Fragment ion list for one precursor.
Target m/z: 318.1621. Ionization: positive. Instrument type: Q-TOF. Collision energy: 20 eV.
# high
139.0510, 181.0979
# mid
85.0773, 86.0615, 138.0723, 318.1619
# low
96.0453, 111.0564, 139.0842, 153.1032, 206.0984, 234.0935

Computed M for [M+H]+: 318.1621 - 1.0073 = 317.1548
Elemental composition C17H20FN3O2 (+2.7 ppm, RDBE 9), picked from 31 formulas within 10 ppm.
So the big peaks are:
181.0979 C9H13N2O2+, loss of C8H8FN
139.0510 C6H7N2O2+, loss of C11H14FN
138.0723 C8H9FN+, loss of C9H12N2O2
86.0615 C4H8NO+, loss of C13H13FN2O
85.0773 C4H9N2+, loss of C13H12FNO2
Fragment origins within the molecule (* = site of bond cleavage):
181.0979 *C(=O)CCCc1nc(CCC)no1
139.0510 *C(=O)CCCc1nc(*)no1
138.0723 *N1CCc2ccc(F)cc21
So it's CCCc1noc(CCCC(=O)N2CCc3ccc(F)cc32)n1, which fits C17H20FN3O2.
